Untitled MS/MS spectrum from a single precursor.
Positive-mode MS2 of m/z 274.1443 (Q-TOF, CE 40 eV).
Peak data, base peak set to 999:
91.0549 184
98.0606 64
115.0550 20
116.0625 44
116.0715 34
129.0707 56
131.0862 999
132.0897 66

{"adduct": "[M+H]+", "precursor_ion": "C16H20NO3+", "diagnostic_ions": "91.0549 = benzyl/tropylium", "formula": "C16H19NO3", "rdbe": "8", "groups": "carboxylic acid, amide, benzene ring, pyrrolidine", "smiles": "O=C(O)C1CCN(C(=O)C2CCCc3ccccc32)C1"}
